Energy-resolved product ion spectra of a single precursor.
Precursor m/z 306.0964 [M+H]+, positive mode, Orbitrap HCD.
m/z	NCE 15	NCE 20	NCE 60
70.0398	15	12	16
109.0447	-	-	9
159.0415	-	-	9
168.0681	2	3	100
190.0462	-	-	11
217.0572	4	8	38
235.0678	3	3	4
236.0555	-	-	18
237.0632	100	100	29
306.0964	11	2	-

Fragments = 237.0632 C12H8F3N2+, 236.0555 C12H7F3N2+, 217.0572 C12H7F2N2+, 190.0462 C11H6F2N+, 70.0398 C2H4N3+
Formula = C14H10F3N5
Smiles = c1ccc(-n2cccc2C=Nn2cnnc2)cc1C(F)(F)F
